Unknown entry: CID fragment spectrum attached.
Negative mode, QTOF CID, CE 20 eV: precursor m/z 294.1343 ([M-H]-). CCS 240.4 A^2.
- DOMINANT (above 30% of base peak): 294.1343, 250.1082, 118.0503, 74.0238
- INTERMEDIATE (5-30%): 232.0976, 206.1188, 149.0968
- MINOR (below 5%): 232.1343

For [M-H]- the neutral molecule weighs 294.1343 + 1.0073 = 295.1416.
There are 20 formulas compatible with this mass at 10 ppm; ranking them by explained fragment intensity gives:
C15H21NO5 -1.3 ppm, 55%
C10H22ClN5O3 +1.6 ppm, 51%
C9H22N5O4P +2.2 ppm, 51%
C13H23F2NO2S -0.6 ppm, 44%
C8H18FN7O4 +3.9 ppm, 44%
Highest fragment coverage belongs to C15H21NO5, which deviates by -1.3 ppm and has RDBE 6.
Top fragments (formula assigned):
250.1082 C13H16NO4-, loss of C2H4O
232.0976 C13H14NO3-, loss of C2H6O2
206.1188 C12H16NO2-, loss of C3H4O3
118.0503 C4H8NO3-, loss of C11H12O2
74.0238 C2H4NO2-, loss of C13H16O3; glycinate
Portions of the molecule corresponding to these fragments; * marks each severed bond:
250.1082 *C(NC(=O)Cc1cccc(OC(C)C)c1)C(=O)O
232.0976 *C(=O)C(*)NC(=O)Cc1cccc(OC(C)C)c1
206.1188 *C(*)NC(=O)Cc1cccc(OC(C)C)c1
118.0503 *NC(C(=O)O)C(C)O
This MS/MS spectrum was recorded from CC(C)Oc1cccc(CC(=O)NC(C(=O)O)C(C)O)c1, which has the formula C15H21NO5.
